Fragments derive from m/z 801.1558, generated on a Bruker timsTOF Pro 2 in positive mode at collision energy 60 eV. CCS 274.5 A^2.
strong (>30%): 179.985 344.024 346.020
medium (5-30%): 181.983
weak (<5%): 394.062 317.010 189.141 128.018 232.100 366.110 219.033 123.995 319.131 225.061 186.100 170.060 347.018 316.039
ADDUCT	[2M+H]+
FORMULA	C19H14ClFN4O3
SMILES	C1CC1NC(=O)c1cc(NC(=O)c2noc(-c3cccc(F)c3)n2)ccc1Cl
NAME	N-[4-chloro-3-(cyclopropylcarbamoyl)phenyl]-5-(3-fluorophenyl)-1,2,4-oxadiazole-3-carboxamide
